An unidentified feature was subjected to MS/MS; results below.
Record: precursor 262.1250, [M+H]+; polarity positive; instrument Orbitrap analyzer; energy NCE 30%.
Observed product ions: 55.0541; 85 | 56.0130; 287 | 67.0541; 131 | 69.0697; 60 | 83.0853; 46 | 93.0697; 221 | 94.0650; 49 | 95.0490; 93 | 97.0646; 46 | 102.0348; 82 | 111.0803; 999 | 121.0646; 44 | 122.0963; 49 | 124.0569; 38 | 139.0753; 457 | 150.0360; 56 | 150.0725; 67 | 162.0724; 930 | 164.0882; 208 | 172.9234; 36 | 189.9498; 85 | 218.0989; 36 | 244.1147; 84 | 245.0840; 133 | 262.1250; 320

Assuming [M+H]+, subtracting the adduct gives 262.1250 - 1.0073 = 261.1177 Da for the neutral.
At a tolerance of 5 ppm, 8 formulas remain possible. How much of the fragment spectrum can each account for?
C12H17F2NO3 +0.3 ppm, 94%
C15H19NOS -3.9 ppm, 49%
C15H16FNO2 +4.7 ppm, 61%
The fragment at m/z 162.0724 argues against C15H16FNO2, since only C12H17F2NO3 gives a fit, namely C7H10F2NO+.
Scoring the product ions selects C12H17F2NO3 (mass error +0.3 ppm, RDBE 4).
Candidate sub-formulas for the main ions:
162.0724 C7H10F2NO+, loss of C5H8O2
139.0753 C8H11O2+, loss of C4H7F2NO
111.0803 C7H11O+, loss of C5H7F2NO2
93.0697 C7H9+, loss of C5H9F2NO3
56.0130 C2H2NO+, loss of C10H16F2O2
Everything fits CC1(C)OCC2CC21C(=O)N1CC(OC(F)F)C1, a C12H17F2NO3 molecule.
